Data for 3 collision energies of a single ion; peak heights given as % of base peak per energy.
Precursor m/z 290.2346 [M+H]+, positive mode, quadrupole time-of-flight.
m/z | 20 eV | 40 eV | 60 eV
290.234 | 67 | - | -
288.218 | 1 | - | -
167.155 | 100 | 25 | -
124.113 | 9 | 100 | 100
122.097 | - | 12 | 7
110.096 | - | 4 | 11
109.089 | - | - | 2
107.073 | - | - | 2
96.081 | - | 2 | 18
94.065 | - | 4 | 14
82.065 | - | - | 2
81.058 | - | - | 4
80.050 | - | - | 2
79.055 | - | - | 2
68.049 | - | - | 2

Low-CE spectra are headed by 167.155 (C10H19N2+); high-CE spectra are headed by 124.113 (C8H14N+).
Major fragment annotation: 167.155 C10H19N2+; 124.113 C8H14N+; 122.097 C8H12N+; 110.096 C7H12N+; 96.081 C6H10N+; 94.065 C6H8N+. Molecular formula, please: C16H27N5. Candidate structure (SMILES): Cc1nnc(CN2CCC3(CCCN(C)C3)C2)n1C1CC1.
